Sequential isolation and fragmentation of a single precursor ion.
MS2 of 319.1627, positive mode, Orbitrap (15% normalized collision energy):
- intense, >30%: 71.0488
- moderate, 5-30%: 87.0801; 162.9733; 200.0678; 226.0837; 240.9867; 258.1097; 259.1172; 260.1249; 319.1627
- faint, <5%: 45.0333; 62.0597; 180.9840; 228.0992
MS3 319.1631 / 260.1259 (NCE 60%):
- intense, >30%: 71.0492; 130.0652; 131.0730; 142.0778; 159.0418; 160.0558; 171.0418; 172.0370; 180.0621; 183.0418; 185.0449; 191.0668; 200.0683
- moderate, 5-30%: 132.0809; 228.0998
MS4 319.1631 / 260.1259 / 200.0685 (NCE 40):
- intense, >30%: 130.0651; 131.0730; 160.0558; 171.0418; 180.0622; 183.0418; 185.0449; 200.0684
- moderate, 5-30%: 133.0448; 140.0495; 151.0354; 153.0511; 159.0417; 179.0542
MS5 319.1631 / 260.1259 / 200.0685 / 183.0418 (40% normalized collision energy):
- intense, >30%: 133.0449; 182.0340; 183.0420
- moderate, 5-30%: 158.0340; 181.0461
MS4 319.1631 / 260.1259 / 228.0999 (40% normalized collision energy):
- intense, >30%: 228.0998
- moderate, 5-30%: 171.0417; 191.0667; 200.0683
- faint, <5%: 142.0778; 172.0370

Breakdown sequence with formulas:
C15H22F3N2O2+, minus C2H5NO gives C13H17F3NO+, minus C3H8O gives C10H9F3N+, minus H3N gives C10H6F3+
C15H22F3N2O2+, minus C2H5NO gives C13H17F3NO+, minus CH4O gives C12H13F3N+
ADDUCT	[M+H]+
FORMULA	C15H21F3N2O2
SMILES	COCCCCC(=NOCCN)c1ccc(C(F)(F)F)cc1
NAME	fluvoxamine
